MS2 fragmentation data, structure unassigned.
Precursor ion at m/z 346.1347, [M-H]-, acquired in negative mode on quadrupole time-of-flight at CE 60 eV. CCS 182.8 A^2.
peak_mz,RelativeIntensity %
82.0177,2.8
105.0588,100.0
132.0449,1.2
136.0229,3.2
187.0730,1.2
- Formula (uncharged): C16H21N5O2S
- SMILES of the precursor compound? O=C(Cn1cnnn1)Nc1cccc(CS(=O)C2CCCCC2)c1
